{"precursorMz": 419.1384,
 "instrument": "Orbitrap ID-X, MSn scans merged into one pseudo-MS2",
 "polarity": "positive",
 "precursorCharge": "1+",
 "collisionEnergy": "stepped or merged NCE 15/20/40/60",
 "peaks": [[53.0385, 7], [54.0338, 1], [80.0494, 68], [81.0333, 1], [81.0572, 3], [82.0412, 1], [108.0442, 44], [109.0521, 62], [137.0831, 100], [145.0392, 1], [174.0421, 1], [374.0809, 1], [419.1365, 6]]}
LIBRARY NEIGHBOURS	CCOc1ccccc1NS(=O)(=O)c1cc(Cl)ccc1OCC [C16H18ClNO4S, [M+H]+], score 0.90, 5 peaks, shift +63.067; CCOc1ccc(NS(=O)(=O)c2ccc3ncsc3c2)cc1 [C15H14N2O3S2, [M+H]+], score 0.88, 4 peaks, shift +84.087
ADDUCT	[M+H]+
NEUTRAL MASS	418.1311
CANDIDATE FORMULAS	C19H22N4O5S (+0.1 ppm), C11H23F5N4O5S (+0.5 ppm), C20H28Cl2O5 (-0.6 ppm), C14H25F2N2O8P (-1.3 ppm), C16H20F6N2O4 (-3.8 ppm); 99 CHNOPSFCl formulas within 5 ppm
FORMULA	C19H22N4O5S
RDBE	11
SMILES	CCOc1ccc(NS(=O)(=O)c2cc(-c3[nH]ncc3C(=O)N(C)C)oc2C)cc1
NAME	5-{4-[(4-ETHOXYPHENYL)SULFAMOYL]-5-METHYLFURAN-2-YL}-N,N-DIMETHYL-1H-PYRAZOLE-4-CARBOXAMIDE
